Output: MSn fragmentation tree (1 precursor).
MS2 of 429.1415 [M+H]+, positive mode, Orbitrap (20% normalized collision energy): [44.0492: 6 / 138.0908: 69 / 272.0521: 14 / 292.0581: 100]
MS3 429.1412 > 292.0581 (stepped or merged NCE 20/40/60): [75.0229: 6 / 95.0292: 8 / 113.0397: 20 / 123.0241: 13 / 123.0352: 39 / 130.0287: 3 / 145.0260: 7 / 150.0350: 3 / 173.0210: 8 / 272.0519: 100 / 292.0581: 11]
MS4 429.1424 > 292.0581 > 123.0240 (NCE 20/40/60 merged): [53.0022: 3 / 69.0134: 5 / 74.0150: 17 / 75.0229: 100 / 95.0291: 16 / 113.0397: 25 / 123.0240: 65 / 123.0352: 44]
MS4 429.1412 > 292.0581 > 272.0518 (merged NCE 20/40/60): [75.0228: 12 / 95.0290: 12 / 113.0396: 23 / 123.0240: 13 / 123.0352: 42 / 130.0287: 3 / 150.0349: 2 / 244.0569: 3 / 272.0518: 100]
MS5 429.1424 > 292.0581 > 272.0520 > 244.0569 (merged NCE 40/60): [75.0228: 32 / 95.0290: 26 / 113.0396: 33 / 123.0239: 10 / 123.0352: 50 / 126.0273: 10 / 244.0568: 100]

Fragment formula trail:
C23H20F3N2O3+ -(C8H11NO)-> C15H9F3NO2+ -(FH)-> C15H8F2NO2+ -(CO)-> C14H8F2NO+
What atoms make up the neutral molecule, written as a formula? C23H19F3N2O3. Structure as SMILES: c1(C(=O)Nc2ccccc2C(=O)NCCOc2ccccc2)ccccc1C(F)(F)F.
